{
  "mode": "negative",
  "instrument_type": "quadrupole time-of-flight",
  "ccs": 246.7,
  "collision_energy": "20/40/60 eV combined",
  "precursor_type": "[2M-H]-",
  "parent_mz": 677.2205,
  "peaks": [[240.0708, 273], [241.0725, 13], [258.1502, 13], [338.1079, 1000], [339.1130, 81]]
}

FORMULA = C16H21NO5S
PRECURSOR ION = C32H41N2O10S2-
FRAGMENTS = 338.1079 C16H20NO5S-, 240.0708 C11H14NO3S-
SMILES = CN(C1CC(C(=O)O)C1)S(=O)(=O)c1ccc2c(c1)CC(C)(C)O2
